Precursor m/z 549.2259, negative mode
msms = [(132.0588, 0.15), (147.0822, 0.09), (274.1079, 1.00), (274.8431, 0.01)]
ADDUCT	[2M-H]-
FORMULA	C15H17NO4
FRAGMENTS	274.1079 C15H16NO4-; 147.0822 C10H11O-; 132.0588 C9H8O-
GROUPS	carboxylic acid, lactam, methoxy, benzene ring
SMILES	COc1ccc(C2C(C(=O)O)CC(=O)N2C2CC2)cc1
INSTRUMENT	Bruker timsTOF Pro 2
COLLISION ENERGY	40 eV
CCS	232.9
